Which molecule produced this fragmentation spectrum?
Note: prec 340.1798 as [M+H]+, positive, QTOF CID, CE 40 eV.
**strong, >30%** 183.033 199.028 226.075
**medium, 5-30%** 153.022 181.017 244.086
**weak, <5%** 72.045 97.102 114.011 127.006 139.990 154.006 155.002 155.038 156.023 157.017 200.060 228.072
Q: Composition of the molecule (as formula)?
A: C17H26ClN3O2
Q: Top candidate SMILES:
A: CN(C)C(=O)c1cnc(NCCOC2CCCCCC2)c(Cl)c1
